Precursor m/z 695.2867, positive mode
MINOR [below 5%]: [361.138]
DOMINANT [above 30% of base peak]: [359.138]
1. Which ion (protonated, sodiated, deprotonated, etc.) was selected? [2M+Na]+
2. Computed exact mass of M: 336.1474
3. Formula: C20H20N2O3
4. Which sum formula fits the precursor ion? C40H40N4NaO6+
5. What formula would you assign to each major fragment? 359.138 C20H20N2NaO3+
6. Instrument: Bruker timsTOF Pro 2
7. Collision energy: 40 eV
8. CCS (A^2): 253.2
